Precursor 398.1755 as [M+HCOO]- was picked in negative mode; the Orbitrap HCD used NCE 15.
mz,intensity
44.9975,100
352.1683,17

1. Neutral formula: C17H27N3O3S
2. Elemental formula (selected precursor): C18H28N3O5S-
3. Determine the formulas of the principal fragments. 352.1683 C17H26N3O3S-
4. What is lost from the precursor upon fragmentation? CH2O2 (formic acid from the adduct) to 352.1683
5. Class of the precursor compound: Carboxylic acid derivatives
6. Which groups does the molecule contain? amide; sulfonamide; piperidine
7. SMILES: Cn1cc(S(=O)(=O)N2CCCCC2)cc1C(=O)NC1CCCCC1
